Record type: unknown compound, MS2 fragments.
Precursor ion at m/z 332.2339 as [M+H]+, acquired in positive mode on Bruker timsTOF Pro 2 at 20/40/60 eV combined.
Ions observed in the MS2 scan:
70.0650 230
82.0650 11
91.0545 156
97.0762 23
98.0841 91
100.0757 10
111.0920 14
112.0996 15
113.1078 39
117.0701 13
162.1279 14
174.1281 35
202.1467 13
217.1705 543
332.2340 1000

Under [M+H]+, neutral M equals 332.2339 - 1.0073 = 331.2266 Da.
Mass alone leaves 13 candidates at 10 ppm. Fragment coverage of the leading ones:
C12H29N9S -0.1 ppm, 49%
C19H29N3O2 +2.0 ppm, 100%
C12H26FN9O +6.6 ppm, 96%
C14H27F2N7 -9.0 ppm, 50%
The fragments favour C19H29N3O2 (+2.0 ppm; RDBE 7).
Main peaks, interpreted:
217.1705 C14H21N2+, loss of C5H9NO2
174.1281 C12H16N+, loss of C7H14N2O2
113.1078 C6H13N2+, loss of C13H17NO2
98.0841 C5H10N2+, loss of C14H20NO2
91.0545 C7H7+, loss of C12H23N3O2; benzyl/tropylium
70.0650 C4H8N+, loss of C15H22N2O2
These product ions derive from O=C(CN1CCN(CCCc2ccccc2)CC1)N1CCOCC1, molecular formula C19H29N3O2.
